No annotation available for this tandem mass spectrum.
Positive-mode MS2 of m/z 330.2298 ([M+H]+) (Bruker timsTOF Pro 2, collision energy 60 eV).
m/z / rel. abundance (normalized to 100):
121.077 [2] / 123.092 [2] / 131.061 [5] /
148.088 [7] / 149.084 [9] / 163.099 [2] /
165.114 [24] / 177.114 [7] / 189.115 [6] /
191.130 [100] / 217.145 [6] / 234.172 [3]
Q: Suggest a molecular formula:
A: C18H27N5O
Q: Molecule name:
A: 2-(4-cyclopentanecarbonylpiperazin-1-yl)-4-(pyrrolidin-1-yl)pyrimidine
Q: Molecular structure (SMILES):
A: O=C(C1CCCC1)N1CCN(c2nccc(N3CCCC3)n2)CC1
